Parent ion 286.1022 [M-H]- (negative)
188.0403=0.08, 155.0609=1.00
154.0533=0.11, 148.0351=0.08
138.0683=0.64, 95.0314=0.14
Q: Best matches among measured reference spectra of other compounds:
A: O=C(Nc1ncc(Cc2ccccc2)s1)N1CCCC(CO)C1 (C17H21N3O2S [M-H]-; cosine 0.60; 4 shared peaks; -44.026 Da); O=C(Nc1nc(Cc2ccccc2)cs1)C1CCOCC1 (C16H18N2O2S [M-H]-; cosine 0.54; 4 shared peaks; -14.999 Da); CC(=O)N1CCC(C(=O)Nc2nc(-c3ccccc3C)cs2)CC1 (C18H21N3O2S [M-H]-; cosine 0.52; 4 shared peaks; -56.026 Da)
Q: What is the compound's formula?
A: C15H17N3OS
Q: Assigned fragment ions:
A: 188.0403 C10H8N2S-
Q: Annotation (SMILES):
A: Cc1ccccc1-c1cnc(NC(=O)C2CCNC2)s1
Q: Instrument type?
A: Bruker timsTOF Pro 2
Q: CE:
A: 60 eV
Q: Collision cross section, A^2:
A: 174.0
